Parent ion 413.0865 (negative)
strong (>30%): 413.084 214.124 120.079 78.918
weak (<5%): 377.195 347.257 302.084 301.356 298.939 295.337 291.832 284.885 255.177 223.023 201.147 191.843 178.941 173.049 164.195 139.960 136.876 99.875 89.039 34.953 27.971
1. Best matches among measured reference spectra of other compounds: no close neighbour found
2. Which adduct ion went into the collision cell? [M-H]-
3. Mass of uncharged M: 414.0943
4. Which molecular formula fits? C21H23BrN2O2
5. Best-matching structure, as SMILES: CCc1ccc(NC(=O)C2CCN(C(=O)c3ccc(Br)cc3)CC2)cc1
6. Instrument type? Bruker timsTOF Pro 2
7. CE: 20/40/60 eV combined
8. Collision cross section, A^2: 214.9
